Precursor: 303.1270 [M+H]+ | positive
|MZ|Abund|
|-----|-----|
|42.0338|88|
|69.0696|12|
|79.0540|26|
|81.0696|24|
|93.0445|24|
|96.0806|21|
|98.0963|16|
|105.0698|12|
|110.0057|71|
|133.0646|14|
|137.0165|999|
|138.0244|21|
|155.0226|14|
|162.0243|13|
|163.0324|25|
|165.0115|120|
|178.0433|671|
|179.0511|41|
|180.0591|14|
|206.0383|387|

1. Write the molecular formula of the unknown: C15H18N4OS
2. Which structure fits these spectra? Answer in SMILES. Cc1nc(N)c2c(C)c(C(=O)N3CCCC4CC43)sc2n1
3. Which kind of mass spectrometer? Orbitrap ID-X
4. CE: NCE 60
